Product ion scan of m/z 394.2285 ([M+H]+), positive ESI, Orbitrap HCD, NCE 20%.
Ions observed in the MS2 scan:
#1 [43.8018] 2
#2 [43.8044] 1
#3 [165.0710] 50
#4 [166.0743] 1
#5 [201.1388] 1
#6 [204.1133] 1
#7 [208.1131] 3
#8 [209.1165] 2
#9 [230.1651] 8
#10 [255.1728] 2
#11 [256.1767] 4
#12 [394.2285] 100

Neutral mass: 393.2216. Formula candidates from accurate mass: C16H29F6N3O (-0.7 ppm), C24H28FN3O (-1.1 ppm), C13H30F3N5O5 (+3.4 ppm), C13H31ClF3N7O (-4.7 ppm); 23 CHNOPSFCl formulas within 5 ppm. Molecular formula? C24H28FN3O. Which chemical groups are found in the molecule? ketone, tertiary amine, aniline nitrogen, benzene ring, piperidine, aryl fluoride. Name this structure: lumateperone. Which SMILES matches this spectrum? CN1CCN2c3c(cccc31)C1CN(CCCC(=O)c3ccc(F)cc3)CCC12.
